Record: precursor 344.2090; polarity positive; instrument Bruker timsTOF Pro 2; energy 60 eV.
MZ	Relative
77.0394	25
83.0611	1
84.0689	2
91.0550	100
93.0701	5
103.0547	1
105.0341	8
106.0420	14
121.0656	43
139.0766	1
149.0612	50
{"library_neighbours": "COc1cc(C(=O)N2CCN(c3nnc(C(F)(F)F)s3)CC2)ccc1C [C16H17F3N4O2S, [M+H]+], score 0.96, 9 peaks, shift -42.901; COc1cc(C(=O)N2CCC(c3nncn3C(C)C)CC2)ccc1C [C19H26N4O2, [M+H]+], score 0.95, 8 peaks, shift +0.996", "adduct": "[M+H]+", "formula": "C18H25N5O2", "fragments": "149.0612 C9H9O2+; 121.0656 C8H9O+; 105.0341 C7H5O+; 91.0550 C7H7+; 77.0394 C6H5+", "smiles": "CCc1nc(CN2CCN(C(=O)c3ccc(C)c(OC)c3)CC2)n[nH]1"}
